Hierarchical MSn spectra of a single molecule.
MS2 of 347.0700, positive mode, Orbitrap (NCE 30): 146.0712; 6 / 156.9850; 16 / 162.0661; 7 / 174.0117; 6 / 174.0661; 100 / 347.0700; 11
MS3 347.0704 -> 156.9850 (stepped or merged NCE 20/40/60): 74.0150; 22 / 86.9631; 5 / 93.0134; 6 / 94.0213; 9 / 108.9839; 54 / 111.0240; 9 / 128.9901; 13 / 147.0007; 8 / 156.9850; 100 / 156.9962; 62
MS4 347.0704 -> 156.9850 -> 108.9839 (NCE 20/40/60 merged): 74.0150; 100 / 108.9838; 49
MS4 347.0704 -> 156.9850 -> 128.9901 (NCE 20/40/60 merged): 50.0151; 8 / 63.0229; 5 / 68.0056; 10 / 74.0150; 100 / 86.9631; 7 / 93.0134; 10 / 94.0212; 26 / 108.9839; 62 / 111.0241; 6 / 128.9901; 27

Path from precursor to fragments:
C16H13ClFN4O2+ -(C9H10N4O)-> C7H3ClFO+ -(CHFO)-> C6H2Cl+
C16H13ClFN4O2+ -(C9H10N4O)-> C7H3ClFO+ -(CO)-> C6H3ClF+
{"adduct": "[M+H]+", "formula": "C16H12ClFN4O2", "smiles": "C1c2c(nc3cc[nH]n3c2=O)CCN1C(=O)c1cc(F)ccc1Cl"}
